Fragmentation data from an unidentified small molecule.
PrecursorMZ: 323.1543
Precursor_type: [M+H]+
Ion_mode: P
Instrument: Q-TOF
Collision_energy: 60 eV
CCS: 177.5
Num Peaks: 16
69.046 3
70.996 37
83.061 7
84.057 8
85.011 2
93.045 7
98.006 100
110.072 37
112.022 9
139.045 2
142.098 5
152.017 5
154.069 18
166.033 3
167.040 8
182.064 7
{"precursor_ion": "C15H23N4O2S+", "formula": "C15H22N4O2S", "groups": "amide; methoxy; pyrazole; thiazole", "smiles": "COCCn1ccc(NC(=O)Cc2csc(C(C)(C)C)n2)n1"}
